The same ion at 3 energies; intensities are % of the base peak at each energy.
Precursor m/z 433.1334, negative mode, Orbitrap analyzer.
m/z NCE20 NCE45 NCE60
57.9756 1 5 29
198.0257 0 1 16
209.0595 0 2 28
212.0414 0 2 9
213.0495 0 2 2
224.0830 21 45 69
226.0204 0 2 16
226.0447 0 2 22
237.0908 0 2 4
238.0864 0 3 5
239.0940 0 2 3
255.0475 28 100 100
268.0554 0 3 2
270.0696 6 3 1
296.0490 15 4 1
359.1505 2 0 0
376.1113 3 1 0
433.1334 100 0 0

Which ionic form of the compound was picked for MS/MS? [M-H]-
Interpreted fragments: 296.0490 C15H10N3O2S-; 226.0447 C12H8N3S-; 226.0204 C12H6N2OS-; 224.0830 C13H10N3O-; 209.0595 C12H7N3O-; 57.9756 CNS-
Suggest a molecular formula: C23H22N4O3S
2D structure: COc1ccccc1CNC(=O)CSc1nc2c(-c3ccccc3)c[nH]c2c(=O)n1C
